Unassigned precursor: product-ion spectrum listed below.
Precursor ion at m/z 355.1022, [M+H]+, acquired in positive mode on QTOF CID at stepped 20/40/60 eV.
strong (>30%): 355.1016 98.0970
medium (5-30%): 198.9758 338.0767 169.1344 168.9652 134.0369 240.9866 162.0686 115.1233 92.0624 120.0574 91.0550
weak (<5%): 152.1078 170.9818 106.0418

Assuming [M+H]+, subtracting the adduct gives 355.1022 - 1.0073 = 354.0949 Da for the neutral.
Elemental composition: C16H23BrN2O2, +1.8 ppm, RDBE 6.
Here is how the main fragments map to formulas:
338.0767 C16H21BrNO2+, loss of ammonia (H3N)
240.9866 C10H10BrO2+, loss of C6H14N2
198.9758 C8H8BrO+, loss of C8H16N2O
169.1344 C9H17N2O+, loss of C7H7BrO
168.9652 C7H6Br+, loss of C9H18N2O2
162.0686 C10H10O2+, loss of C6H14BrN2
98.0970 C6H12N+, loss of C10H12BrNO2
Cleaved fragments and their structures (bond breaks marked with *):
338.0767 *C1CCN(C(=O)CCOc2ccc(C)cc2Br)C(C)C1
240.9866 *C(=O)CCOc1ccc(C)cc1Br
198.9758 *COc1ccc(C)cc1Br
169.1344 *CCC(=O)N1CCC(N)CC1C
Everything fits 1-(4-amino-2-methylpiperidin-1-yl)-3-(2-bromo-4-methylphenoxy)propan-1-one, C16H23BrN2O2, SMILES Cc1ccc(OCCC(=O)N2CCC(N)CC2C)c(Br)c1.
